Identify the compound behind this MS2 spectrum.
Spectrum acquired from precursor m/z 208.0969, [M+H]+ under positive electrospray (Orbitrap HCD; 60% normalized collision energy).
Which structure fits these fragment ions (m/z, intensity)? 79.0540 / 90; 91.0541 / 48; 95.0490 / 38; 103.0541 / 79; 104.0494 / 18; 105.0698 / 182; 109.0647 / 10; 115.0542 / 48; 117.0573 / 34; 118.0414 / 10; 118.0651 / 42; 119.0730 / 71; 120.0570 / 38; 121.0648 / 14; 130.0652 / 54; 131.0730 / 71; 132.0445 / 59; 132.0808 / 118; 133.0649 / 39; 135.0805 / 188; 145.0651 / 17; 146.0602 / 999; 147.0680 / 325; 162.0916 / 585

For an [M+H]+ ion, the uncharged species has mass 208.0969 - 1.0073 = 207.0896 Da.
Entry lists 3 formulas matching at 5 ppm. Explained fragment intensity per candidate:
C11H13NO3 +0.4 ppm, 100%
C9H15F2NS +1.4 ppm, 3%
C6H14ClN5O +4.5 ppm, 31%
Under C11H13NO3, m/z 162.0916 reads as C10H12NO+; under C6H14ClN5O it has no valid formula.
The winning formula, C11H13NO3, shows a +0.4 ppm deviation and RDBE 6.
Which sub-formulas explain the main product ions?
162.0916 C10H12NO+, loss of formic acid (or H2O + CO) (CH2O2)
147.0680 C9H9NO+, loss of C2H5O2
146.0602 C9H8NO+, loss of C2H6O2
135.0805 C9H11O+, loss of C2H3NO2
105.0698 C8H9+, loss of C3H5NO3
So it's c12cccc(OC)c1CCNC2C(=O)O, which fits C11H13NO3.
